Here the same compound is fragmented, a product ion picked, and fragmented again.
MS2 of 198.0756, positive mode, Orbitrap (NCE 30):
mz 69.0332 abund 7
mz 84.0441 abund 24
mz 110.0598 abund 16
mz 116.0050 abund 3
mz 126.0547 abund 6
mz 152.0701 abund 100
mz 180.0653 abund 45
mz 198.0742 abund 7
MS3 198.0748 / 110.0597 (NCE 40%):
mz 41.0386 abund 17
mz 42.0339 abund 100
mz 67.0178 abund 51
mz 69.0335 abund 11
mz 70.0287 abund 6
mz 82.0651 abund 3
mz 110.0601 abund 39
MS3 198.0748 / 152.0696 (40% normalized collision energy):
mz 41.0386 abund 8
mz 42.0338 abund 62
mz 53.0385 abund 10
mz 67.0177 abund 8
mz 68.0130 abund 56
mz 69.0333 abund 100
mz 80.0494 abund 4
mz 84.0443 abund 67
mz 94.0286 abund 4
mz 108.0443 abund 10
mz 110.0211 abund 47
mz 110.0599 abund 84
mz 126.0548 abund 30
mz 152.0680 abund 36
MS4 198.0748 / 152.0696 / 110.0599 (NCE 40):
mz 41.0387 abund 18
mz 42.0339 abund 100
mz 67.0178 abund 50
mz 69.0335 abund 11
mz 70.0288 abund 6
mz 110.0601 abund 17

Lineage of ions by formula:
C9H12NO4+, minus C3H4O3 gives C6H8NO+
C9H12NO4+, minus CH2O2 gives C8H10NO2+, minus C2H2O gives C6H8NO+
{"adduct": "[M+H]+", "formula": "C9H11NO4", "smiles": "Cc1cc(O)cc(=O)n1C(C)C(=O)O"}
